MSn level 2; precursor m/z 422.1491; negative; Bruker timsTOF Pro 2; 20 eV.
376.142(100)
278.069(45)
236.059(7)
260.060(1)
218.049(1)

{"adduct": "[M+HCOO]-", "neutral_mass": "377.1506", "candidate_formulas": "C19H24ClN3O3 (+0.7 ppm), C15H28ClF3NO2P (+2.8 ppm), C13H25F2NO9 (+3.1 ppm), C13H25ClN7O2P (+3.5 ppm), C14H22ClF2N7O (-8.9 ppm); 94 CHNOPSFCl formulas within 10 ppm", "formula": "C19H24ClN3O3", "smiles": "O=C(CC1(O)CCCCC1)Nc1cc(-c2ccc(Cl)cc2)nn1CCO", "name": "N-[3-(4-chlorophenyl)-1-(2-hydroxyethyl)-1H-pyrazol-5-yl]-2-(1-hydroxycyclohexyl)acetamide"}
